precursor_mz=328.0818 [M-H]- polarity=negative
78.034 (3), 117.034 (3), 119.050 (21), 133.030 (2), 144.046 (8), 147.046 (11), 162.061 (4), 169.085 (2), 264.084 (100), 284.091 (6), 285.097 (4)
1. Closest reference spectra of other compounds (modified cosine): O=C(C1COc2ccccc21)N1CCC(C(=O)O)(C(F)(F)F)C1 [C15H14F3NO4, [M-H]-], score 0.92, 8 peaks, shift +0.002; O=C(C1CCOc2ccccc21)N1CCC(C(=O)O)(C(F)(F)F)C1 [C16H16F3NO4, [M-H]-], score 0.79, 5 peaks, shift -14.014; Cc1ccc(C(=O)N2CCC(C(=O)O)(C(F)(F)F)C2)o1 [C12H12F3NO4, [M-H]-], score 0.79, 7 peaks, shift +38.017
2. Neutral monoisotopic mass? 329.0897
3. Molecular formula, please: C15H17F2NO3S
4. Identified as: (3aS,6aS)-5-[3-(2,5-difluorophenyl)propanoyl]-hexahydro-2H-1lambda6-thieno[2,3-c]pyrrole-1,1-dione
5. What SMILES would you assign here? O=C(CCc1cc(F)ccc1F)N1CC2CCS(=O)(=O)C2C1
6. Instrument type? Bruker timsTOF Pro 2
7. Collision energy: 20/40/60 eV combined
8. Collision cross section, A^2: 168.3
